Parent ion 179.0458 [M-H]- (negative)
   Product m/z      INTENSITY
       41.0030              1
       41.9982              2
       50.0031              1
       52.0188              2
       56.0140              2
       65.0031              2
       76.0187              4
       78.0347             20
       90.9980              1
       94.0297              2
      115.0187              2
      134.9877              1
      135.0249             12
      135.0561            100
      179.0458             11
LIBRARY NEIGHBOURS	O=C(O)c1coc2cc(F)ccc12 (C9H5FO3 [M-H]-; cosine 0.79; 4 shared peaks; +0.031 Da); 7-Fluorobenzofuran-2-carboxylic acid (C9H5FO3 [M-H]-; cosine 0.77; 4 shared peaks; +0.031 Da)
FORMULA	C8H8N2O3
FRAGMENTS	135.0561 C7H7N2O-; 78.0347 C5H4N-; 76.0187 C5H2N-
SMILES	CNC(=O)c1ccc(C(=O)O)cn1
INSTRUMENT	Orbitrap ID-X, MSn scans merged into one pseudo-MS2
COLLISION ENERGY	NCE 15/20/40/60 merged
